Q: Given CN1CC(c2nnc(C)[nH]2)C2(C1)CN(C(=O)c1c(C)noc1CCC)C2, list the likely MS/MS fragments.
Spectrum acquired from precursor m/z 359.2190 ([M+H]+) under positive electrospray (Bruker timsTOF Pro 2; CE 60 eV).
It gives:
pico 80.0501 intens. 244
pico 82.0294 intens. 634
pico 96.0815 intens. 287
pico 107.0611 intens. 206
pico 108.0815 intens. 516
pico 134.0720 intens. 669
pico 136.0878 intens. 811
pico 147.0796 intens. 159
pico 148.0876 intens. 1000
pico 150.1029 intens. 198
pico 152.0711 intens. 261
pico 163.0983 intens. 221
CCS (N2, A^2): 195.6
